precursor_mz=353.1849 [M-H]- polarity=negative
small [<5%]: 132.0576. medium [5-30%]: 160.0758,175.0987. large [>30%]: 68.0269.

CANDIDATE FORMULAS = C17H22N8O (+1.5 ppm), C18H36Cl2S (+2.0 ppm), C18H27FN2O4 (-9.3 ppm); 42 CHNOPSFCl formulas within 10 ppm
FORMULA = C17H22N8O
FRAGMENTS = 175.0987 C9H11N4-; 68.0269 C2H2N3-
RDBE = 11
SMILES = Cc1nn(C)c(C)c1-c1cc(C(=O)N2CCCC2Cn2cncn2)[nH]n1
INSTRUMENT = Bruker timsTOF Pro 2
COLLISION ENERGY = 60 eV
CCS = 192.0
